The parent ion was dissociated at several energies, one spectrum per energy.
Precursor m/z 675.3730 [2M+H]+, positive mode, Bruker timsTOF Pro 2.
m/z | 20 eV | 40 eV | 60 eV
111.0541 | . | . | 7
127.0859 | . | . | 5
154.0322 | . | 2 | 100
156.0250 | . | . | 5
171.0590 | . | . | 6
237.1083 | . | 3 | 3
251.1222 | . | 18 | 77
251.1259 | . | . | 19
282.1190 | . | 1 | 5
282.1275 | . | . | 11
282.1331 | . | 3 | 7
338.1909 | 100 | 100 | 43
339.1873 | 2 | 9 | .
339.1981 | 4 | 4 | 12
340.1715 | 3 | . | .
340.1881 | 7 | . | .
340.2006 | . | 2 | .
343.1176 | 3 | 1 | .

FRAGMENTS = 251.1222 C13H19N2OS+, 154.0322 C7H8NOS+
FORMULA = C17H27N3O2S
NAME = 4-{4-ethyl-1-[2-(propan-2-yl)-1,3-thiazole-4-carbonyl]pyrrolidin-3-yl}morpholine
SMILES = CCC1CN(C(=O)c2csc(C(C)C)n2)CC1N1CCOCC1
